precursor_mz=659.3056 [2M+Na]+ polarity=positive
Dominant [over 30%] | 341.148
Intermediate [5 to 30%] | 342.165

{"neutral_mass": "318.1580", "formula": "C17H22N2O4", "instrument": "Bruker timsTOF Pro 2", "collision_energy": "60 eV", "ccs": "242.9"}
